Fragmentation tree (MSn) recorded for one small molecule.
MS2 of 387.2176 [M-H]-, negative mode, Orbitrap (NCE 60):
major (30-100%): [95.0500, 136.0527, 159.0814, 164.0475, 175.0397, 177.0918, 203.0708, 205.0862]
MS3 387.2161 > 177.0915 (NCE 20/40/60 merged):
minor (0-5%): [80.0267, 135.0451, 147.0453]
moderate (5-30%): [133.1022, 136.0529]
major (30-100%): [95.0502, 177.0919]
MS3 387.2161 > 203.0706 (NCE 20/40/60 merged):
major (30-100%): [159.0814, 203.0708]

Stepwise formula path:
C23H31O5- -(C12H18O3)-> C11H13O2-
C23H31O5- -(C11H20O2)-> C12H11O3-
- Which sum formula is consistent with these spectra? C23H32O5
- Inferred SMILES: CC(=CCc1c(O)cc(C)c(C=O)c1O)C(O)CC1(C)C(C)CCC(=O)C1C
